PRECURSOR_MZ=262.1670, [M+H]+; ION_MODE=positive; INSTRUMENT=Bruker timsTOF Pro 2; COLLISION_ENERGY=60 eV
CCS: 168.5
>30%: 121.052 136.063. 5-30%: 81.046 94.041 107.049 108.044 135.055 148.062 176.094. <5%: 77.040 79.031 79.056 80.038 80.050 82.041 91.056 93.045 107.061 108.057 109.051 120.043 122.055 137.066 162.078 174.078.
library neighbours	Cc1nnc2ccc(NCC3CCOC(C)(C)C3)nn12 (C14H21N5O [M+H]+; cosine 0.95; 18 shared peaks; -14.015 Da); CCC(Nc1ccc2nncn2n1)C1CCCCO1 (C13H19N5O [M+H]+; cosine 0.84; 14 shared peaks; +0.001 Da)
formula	C13H19N5O
fragments	176.094 C8H10N5+; 148.062 C6H6N5+; 136.063 C5H6N5+; 121.052 C5H5N4+; 107.049 C7H7O+
rdbe	7
smiles	CC1(C)CC(CNc2ccc3nncn3n2)CCO1
